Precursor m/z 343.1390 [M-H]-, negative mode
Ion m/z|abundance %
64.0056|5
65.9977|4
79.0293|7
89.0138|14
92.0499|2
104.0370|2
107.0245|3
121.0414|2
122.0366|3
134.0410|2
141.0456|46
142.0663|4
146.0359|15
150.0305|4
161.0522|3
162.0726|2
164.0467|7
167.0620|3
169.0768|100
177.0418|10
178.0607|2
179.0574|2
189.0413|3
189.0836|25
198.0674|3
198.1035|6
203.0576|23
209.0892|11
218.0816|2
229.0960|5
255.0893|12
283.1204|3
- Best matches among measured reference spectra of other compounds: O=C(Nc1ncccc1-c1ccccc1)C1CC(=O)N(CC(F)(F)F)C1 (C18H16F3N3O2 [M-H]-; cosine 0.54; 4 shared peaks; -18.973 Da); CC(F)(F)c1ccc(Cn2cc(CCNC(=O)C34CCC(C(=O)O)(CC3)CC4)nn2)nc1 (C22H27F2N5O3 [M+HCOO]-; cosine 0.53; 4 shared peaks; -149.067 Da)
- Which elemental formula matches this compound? C15H19F3N4O2
- Note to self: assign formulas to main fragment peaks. 203.0576 C9H7N4O2-, 177.0418 C7H5N4O2-, 164.0467 C7H6N3O2-, 146.0359 C7H4N3O-, 89.0138 C5HN2-
- SMILES: Cn1c(NC2CCCCC2CC(F)(F)F)c(C#N)c(=O)n(C)c1=O
- Instrument: Bruker timsTOF Pro 2
- Which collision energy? 60 eV
- CCS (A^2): 175.0
